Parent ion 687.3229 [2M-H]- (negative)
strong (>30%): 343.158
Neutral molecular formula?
C18H21FN4O2
Instrument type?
Bruker timsTOF Pro 2
CE:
20 eV
CCS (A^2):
255.4
